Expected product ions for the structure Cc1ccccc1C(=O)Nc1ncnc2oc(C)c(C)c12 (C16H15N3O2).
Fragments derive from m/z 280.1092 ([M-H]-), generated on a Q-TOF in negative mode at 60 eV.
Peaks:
{'78.0363' '7' | '92.0511' '5' | '108.0434' '7' | '117.0522' '10' | '118.0296' '7' "C7H4NO-" | '132.0324' '5' "C7H4N2O-" | '160.0526' '100' | '162.0692' '44'}
CCS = 167.2
